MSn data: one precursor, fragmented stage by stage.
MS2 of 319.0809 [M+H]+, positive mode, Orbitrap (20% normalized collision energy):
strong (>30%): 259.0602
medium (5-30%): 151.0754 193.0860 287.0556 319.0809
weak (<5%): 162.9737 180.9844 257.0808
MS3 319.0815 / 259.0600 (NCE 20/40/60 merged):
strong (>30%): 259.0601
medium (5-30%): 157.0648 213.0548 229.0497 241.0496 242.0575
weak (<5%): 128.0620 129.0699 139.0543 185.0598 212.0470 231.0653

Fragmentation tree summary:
C16H15O7+, minus C2H4O2 gives C14H11O5+
Formula: C16H14O7
Np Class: Polyketides; Xanthones
Smiles: COC(=O)C1c2c(oc3cc(CO)cc(O)c3c2=O)C=CC1O
Name: AGI-B4
